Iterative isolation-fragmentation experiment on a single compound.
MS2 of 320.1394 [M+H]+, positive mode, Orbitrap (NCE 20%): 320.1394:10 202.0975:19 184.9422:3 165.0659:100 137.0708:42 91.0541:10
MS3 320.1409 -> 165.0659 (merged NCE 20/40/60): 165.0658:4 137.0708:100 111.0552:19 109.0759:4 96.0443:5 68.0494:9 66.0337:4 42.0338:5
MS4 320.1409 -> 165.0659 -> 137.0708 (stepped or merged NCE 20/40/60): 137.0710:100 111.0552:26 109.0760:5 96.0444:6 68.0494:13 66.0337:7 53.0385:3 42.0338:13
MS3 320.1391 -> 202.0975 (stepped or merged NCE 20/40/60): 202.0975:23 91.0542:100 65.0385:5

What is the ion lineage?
C16H19FN3O3+ -(C8H10FNO)-> C8H9N2O2+ -(CO)-> C7H9N2O+
- Which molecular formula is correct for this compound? C16H18FN3O3
- In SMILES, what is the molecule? c1cc(OCCNC(=O)C(C)n2nc(C)ccc2=O)ccc1F
